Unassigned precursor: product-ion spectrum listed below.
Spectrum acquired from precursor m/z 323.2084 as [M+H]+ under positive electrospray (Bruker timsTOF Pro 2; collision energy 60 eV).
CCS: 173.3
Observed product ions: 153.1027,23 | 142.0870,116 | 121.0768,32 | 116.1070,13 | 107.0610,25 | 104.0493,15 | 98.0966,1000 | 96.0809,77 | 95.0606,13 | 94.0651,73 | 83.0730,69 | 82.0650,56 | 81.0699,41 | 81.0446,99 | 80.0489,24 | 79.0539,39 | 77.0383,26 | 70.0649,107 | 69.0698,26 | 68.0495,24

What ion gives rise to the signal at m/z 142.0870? C7H12NO2+. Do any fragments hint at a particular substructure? 70.0649 = pyrrolinium (proline/pyrrolidine immonium). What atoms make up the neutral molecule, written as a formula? C16H26N4O3. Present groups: alcohol; urea; pyrrolidine; pyrazole. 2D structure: CC(O)C1CCCN1C(=O)NCC1CCCOC1c1cn[nH]c1.
